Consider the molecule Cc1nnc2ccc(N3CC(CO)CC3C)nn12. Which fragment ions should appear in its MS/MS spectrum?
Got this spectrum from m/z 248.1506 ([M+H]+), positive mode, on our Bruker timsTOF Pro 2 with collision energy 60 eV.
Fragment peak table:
- 66.034 [13] "C4H4N+"
- 68.050 [18] "C4H6N+"
- 77.039 [22] "C6H5+"
- 79.030 [14]
- 79.054 [25] "C6H7+"
- 80.050 [100] "C5H6N+"
- 81.070 [13] "C6H9+"
- 82.066 [11] "C5H8N+"
- 91.054 [10]
- 92.050 [11]
- 93.045 [9]
- 94.041 [13]
- 94.065 [13] "C6H8N+"
- 106.053 [9]
- 106.064 [12]
- 118.065 [11]
- 119.061 [11]
- 135.067 [41] "C6H7N4+"
- 152.108 [47]
- 162.077 [9] "C7H8N5+"
CCS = 157.2
